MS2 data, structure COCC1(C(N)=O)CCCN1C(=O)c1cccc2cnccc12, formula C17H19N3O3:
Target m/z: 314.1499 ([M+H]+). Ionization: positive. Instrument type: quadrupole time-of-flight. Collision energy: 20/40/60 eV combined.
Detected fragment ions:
314.150:100[C17H20N3O3+] 129.058:76[C9H7N+] 158.060:32[C10H8NO+] 156.045:8[C10H6NO+] 128.050:7[C9H6N+] 114.092:5[C6H12NO+] 103.054:4 102.046:3
Collision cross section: 173.7
